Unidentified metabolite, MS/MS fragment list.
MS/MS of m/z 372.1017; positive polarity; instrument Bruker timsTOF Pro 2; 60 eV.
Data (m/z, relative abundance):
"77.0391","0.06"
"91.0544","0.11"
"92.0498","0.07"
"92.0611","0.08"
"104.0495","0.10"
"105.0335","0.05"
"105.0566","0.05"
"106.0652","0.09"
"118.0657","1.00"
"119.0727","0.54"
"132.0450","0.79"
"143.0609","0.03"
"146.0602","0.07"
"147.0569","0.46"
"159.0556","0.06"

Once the [M+H]+ adduct is accounted for, M = 372.1017 - 1.0073 = 371.0944 Da.
Of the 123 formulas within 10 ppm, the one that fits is C18H17N3O4S (+1.2 ppm, RDBE 12).
Can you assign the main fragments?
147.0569 C8H7N2O+, loss of C10H11NO3S
132.0450 C8H6NO+, loss of C10H12N2O3S
119.0727 C8H9N+, loss of C10H9N2O4S
118.0657 C8H8N+, loss of C10H10N2O4S
91.0544 C7H7+, loss of C11H11N3O4S; benzyl/tropylium
Output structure CS(=O)(=O)Cc1ccc(NC(=O)Cn2ncc(=O)c3ccccc32)cc1, formula C18H17N3O4S.
